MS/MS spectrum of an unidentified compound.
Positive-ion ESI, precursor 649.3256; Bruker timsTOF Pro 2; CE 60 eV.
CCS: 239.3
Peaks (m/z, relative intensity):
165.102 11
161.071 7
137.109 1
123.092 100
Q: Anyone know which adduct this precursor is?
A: [2M+H]+
Q: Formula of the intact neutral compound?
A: C18H20N4O2
Q: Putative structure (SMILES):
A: Cc1n[nH]c(C)c1C(C)Cc1nc(-c2ccc3c(c2)CCO3)no1
